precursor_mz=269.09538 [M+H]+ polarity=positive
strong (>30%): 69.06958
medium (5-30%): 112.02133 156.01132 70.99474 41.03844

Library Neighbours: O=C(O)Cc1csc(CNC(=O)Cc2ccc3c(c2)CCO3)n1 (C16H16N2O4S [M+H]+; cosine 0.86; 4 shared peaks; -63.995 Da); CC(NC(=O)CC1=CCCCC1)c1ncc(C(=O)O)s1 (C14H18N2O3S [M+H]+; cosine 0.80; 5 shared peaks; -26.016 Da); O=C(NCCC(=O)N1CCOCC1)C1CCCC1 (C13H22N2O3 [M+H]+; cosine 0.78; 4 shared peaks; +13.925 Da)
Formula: C12H16N2O3S
Fragments: 156.01132 C6H6NO2S+; 112.02133 C5H6NS+; 69.06958 C5H9+; 41.03844 C3H5+
Groups: carboxylic acid; amide; thiazole
Smiles: O=C(O)Cc1csc(CNC(=O)C2CCCC2)n1
Instrument: Orbitrap ID-X
Collision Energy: NCE 60%
